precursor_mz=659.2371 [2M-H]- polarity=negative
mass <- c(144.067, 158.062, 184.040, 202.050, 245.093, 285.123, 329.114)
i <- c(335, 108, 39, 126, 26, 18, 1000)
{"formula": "C17H18N2O5", "fragments": "329.114 C17H17N2O5-; 158.062 C10H8NO-; 144.067 C6H10NO3-", "smiles": "O=C(O)CC1CN(C(=O)Cc2coc(-c3ccccc3)n2)CCO1", "name": "2-{4-[2-(2-phenyl-1,3-oxazol-4-yl)acetyl]morpholin-2-yl}acetic acid", "instrument": "Bruker timsTOF Pro 2", "collision_energy": "stepped 20/40/60 eV", "ccs": "244.8"}
